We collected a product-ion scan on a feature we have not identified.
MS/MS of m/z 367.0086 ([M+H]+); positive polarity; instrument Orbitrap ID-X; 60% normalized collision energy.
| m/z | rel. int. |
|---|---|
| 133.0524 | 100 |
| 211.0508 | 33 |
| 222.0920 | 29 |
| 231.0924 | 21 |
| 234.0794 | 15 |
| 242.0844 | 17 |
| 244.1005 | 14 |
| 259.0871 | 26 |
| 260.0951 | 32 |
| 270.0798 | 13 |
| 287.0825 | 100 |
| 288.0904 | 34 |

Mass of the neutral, [M+H]+ basis: 367.0086 - 1.0073 = 366.0013 Da
The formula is C18H11BrN2O2 (+2.6 ppm, RDBE 14).
Fragment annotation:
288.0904 C18H12N2O2+, loss of a bromine radical (Br)
287.0825 C18H11N2O2+, loss of hydrogen bromide (BrH)
260.0951 C17H12N2O+, loss of CBrO
259.0871 C17H11N2O+, loss of CHBrO
211.0508 C12H7N2O2+, loss of C6H5Br
The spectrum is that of TCS PIM-1 1, C18H11BrN2O2, SMILES N#Cc1c(-c2ccccc2)cc(-c2cc(Br)ccc2O)[nH]c1=O.
